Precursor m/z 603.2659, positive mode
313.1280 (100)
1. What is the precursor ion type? [2M+Na]+
2. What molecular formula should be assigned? C14H18N4O3
3. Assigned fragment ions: 313.1280 C14H18N4NaO3+
4. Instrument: Bruker timsTOF Pro 2
5. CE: 20 eV
6. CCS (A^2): 235.8
